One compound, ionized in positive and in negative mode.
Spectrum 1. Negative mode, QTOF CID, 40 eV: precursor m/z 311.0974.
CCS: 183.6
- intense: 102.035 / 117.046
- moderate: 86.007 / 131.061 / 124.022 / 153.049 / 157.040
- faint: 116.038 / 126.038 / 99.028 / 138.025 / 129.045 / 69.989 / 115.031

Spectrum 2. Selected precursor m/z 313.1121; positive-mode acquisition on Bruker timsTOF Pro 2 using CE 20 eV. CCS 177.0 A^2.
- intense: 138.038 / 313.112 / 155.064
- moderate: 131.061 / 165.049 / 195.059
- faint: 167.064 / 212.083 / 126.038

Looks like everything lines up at 312.1047 from 311.0974 as [M-H]-; 312.1048 from 313.1121 as [M+H]+ neutral.
FORMULA: C16H16N4OS
FRAGMENTS: from the [M-H]- precursor, 131.061 C8H7N2-; 124.022 C6H6NS-; 117.046 C7H5N2-; 102.035 C7H4N-; 86.007 C3H4NS-
SMILES: N#Cc1ccc(NCC(=O)NCc2csc(C3CC3)n2)cc1
